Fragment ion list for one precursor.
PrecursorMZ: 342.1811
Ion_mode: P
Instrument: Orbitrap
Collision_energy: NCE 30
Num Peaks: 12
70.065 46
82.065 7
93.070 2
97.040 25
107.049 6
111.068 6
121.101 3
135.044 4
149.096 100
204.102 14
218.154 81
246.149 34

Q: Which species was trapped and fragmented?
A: [M+H]+
Q: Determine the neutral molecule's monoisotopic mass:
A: 341.1739
Q: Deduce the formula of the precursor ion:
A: C19H24N3O3+
Q: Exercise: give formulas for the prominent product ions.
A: 246.149 C15H20NO2+, 218.154 C14H20NO+, 149.096 C10H13O+, 97.040 C4H5N2O+, 70.065 C4H8N+
Q: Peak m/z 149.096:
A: C10H13O+
Q: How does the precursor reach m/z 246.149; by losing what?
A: C4H4N2O
Q: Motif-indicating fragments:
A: 70.065 = pyrrolinium (proline/pyrrolidine immonium)
Q: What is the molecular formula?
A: C19H23N3O3
Q: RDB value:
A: 10
Q: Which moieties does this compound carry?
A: amide, benzene ring, pyrrolidine, pyrimidine
Q: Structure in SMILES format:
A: CC(C)c1ccc(OCC(=O)N2CCC(Oc3ncccn3)C2)cc1
